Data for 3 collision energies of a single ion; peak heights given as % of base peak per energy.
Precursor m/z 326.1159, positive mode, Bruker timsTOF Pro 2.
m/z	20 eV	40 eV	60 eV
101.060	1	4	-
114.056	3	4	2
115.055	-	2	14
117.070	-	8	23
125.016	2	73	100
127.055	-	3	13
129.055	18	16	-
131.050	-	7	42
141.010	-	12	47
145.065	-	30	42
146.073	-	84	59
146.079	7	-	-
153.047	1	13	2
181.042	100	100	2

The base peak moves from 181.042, C10H10ClO+, at the lowest energy to 125.016, C7H6Cl+, at the highest.
1. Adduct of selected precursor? [M+H]+
2. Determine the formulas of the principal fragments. 181.042 C10H10ClO+, 153.047 C9H10Cl+, 145.065 C10H9O+, 141.010 C7H6ClO+, 131.050 C9H7O+, 129.055 C6H9O3+, 127.055 C10H7+, 125.016 C7H6Cl+
3. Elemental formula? C16H20ClNO4
4. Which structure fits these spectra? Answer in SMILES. COC(=O)CC(C)C(=O)NC1CCCOc2cc(Cl)ccc21
5. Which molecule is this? methyl 3-[(8-chloro-2,3,4,5-tetrahydro-1-benzoxepin-5-yl)carbamoyl]-3-methylpropanoate
